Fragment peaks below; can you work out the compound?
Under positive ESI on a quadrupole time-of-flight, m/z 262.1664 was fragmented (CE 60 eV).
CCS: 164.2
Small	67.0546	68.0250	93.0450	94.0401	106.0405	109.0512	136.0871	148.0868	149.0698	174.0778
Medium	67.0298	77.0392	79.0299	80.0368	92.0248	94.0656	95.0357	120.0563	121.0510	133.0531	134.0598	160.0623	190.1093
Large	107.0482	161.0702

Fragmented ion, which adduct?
[M+H]+
Composition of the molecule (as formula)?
C13H19N5O
Degree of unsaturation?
7
Predicted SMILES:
CCCc1cc(N2CC(O)(CC)C2)n2ncnc2n1
Name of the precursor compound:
3-ethyl-1-{5-propyl-[1,2,4]triazolo[1,5-a]pyrimidin-7-yl}azetidin-3-ol
